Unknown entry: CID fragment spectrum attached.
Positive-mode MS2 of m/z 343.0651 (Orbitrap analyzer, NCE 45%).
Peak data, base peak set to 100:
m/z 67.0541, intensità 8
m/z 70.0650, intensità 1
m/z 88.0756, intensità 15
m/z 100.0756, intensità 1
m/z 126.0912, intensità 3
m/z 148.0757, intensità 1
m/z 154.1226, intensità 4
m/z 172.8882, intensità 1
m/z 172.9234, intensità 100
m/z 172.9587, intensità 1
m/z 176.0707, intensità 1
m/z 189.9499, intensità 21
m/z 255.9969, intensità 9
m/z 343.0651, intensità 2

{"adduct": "[M+H]+", "neutral_losses": "C4H9NO (morpholine) to 255.9969", "formula": "C14H19BrN2O3", "smiles": "O=C(NCC1(N2CCOCC2)CCC1)c1ccc(Br)o1"}
